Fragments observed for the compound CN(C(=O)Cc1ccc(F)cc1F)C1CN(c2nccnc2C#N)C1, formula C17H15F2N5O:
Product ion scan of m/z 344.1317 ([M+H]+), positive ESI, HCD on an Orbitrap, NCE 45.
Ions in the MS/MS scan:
strong (>30%): 159.0665 [C8H7N4+]
medium (5-30%): 70.0649 [C4H8N+] 127.0352 [C7H5F2+] 133.0508 [C6H5N4+] 186.0725 [C9H10F2NO+]
weak (<5%): 56.0493 [C3H6N+] 58.0650 [C3H8N+] 132.0556 [C7H6N3+] 149.0820 [C7H9N4+] 150.0662 190.1085 [C9H12N5+]
